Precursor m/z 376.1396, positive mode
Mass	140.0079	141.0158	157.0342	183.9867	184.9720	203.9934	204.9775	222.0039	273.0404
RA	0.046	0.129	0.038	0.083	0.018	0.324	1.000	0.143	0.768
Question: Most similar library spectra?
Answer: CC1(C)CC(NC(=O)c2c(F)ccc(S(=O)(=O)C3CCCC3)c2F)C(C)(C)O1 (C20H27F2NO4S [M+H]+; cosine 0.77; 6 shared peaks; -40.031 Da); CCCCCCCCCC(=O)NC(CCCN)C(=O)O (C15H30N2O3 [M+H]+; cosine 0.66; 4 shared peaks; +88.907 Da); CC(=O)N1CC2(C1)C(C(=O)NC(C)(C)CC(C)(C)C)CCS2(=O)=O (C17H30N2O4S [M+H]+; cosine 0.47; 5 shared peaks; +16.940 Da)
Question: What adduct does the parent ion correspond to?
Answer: [M+H]+
Question: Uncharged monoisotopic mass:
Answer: 375.1316
Question: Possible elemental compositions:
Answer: C17H23F2NO4S (+2.0 ppm), C14H31Cl2N3S2 (-3.5 ppm), C11H24F2N5O3PS (+4.7 ppm), C17H18FN5O4 (-5.2 ppm); 96 CHNOPSFCl formulas within 10 ppm
Question: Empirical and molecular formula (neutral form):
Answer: C17H23F2NO4S
Question: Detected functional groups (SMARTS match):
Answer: amide, sulfone, alcohol, benzene ring, aryl fluoride
Question: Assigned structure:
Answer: CCC(O)CCNC(=O)c1c(F)ccc(S(=O)(=O)C2CCCC2)c1F
Question: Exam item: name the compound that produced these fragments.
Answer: 3-(cyclopentanesulfonyl)-2,6-difluoro-N-(3-hydroxypentyl)benzamide
Question: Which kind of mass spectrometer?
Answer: Bruker timsTOF Pro 2
Question: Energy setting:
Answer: 40 eV
Question: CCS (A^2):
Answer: 188.9
